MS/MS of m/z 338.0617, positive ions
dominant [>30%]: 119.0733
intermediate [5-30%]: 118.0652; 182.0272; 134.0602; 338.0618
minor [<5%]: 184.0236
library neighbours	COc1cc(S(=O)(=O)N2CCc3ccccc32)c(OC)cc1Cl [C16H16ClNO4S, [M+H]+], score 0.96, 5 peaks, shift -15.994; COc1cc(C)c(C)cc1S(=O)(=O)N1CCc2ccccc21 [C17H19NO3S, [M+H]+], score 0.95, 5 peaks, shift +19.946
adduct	[M+H]+
neutral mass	337.0539
formula	C16H16ClNO3S
fragments	182.0272 C8H8NO2S+; 119.0733 C8H9N+; 118.0652 C8H8N+
smiles	COc1cc(C)c(Cl)cc1S(=O)(=O)N1CCc2ccccc21
name	1-(5-chloro-2-methoxy-4-methylbenzenesulfonyl)-2,3-dihydro-1H-indole
instrument	Bruker timsTOF Pro 2
collision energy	20 eV
ccs	174.7
